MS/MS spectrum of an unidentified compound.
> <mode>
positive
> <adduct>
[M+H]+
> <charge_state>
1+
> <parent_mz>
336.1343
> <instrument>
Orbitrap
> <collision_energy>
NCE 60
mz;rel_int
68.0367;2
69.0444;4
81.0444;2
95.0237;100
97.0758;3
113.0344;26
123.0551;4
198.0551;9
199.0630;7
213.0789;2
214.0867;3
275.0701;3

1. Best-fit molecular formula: C19H17N3O3
2. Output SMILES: CCn1nccc1C(=O)Nc1cc2oc3ccccc3c2cc1OC
